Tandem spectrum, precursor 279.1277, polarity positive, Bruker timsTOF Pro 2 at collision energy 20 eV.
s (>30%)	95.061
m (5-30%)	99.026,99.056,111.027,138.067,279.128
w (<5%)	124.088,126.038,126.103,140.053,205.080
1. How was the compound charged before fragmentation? [M+H]+
2. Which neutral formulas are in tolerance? C7H17F3N4O4 (+0.8 ppm), C13H18N4OS (+1.0 ppm), C12H22O5S (+5.9 ppm); 20 CHNOPSFCl formulas within 10 ppm
3. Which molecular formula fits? C13H18N4OS
4. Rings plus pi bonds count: 7
5. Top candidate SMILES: Cn1cc(CN(C)C(=O)NCc2sccc2C)cn1
